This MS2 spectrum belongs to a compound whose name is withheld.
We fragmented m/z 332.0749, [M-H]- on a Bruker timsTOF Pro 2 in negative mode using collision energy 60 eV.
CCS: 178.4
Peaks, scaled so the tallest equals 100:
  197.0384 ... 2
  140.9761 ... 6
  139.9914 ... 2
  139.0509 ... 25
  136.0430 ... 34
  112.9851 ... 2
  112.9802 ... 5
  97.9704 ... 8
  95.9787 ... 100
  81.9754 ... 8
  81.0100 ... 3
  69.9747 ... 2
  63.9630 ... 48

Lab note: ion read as [M-H]-, so M = 332.0749 + 1.0073 = 333.0822 Da.
76 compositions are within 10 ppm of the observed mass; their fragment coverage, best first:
C10H13F2N7O2S +0.7 ppm, 100%
C11H17FN5O2PS -0.9 ppm, 100%
C12H19N3O4S2 +1.4 ppm, 100%
Tied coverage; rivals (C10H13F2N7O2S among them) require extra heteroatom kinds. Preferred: C12H19N3O4S2, +1.4 ppm, RDBE 5.
What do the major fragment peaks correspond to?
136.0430 C4H10NO2S-, loss of C8H8N2O2S
95.9787 C3N2S-, loss of C9H18NO4S
81.9754 C3NS-, loss of C9H18N2O4S
63.9630 O2S-, loss of C12H18N3O2S
Fragment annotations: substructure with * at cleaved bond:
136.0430 *S(=O)(=O)NC(C)(C)C
95.9787 *Nc1ncc(*)s1
81.9754 *c1cnc(*)s1
Answer: C12H19N3O4S2, CC(C)(C)NS(=O)(=O)c1cnc(NC(=O)C2CCCO2)s1
